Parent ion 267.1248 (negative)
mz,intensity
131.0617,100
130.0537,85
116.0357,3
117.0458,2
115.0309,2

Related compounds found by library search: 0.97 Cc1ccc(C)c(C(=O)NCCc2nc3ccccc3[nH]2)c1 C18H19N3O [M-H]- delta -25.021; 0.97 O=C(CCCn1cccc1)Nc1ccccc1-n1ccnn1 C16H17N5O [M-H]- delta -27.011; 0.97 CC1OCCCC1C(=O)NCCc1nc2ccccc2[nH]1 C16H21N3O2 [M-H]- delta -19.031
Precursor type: [M-H]-
From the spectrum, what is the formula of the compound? C15H16N4O
Can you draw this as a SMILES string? C#CCCCCC(=O)Nc1ccccc1-n1ccnn1
Title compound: N-[2-(1H-1,2,3-triazol-1-yl)phenyl]hept-6-ynamide
Instrument: Bruker timsTOF Pro 2
Collision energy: 60 eV
Collision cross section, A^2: 165.6
